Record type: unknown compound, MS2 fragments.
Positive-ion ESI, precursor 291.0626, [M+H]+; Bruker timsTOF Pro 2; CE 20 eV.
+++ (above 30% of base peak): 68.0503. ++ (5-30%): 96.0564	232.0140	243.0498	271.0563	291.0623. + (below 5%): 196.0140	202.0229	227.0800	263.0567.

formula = C11H10ClF3N4
groups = aniline nitrogen; benzene ring; trifluoromethyl; aryl chloride
name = 4-chloro-N-[(1-methyl-1H-1,2,3-triazol-4-yl)methyl]-3-(trifluoromethyl)aniline
smiles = Cn1cc(CNc2ccc(Cl)c(C(F)(F)F)c2)nn1
